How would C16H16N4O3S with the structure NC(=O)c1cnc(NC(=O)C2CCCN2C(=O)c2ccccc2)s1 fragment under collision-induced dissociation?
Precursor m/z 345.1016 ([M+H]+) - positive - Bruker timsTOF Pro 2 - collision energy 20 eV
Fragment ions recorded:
mz	Height [%]	annotation
174.0920	100	C11H12NO+
202.0872	43	C12H12NO2+
105.0341	21	C7H5O+
CCS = 182.5
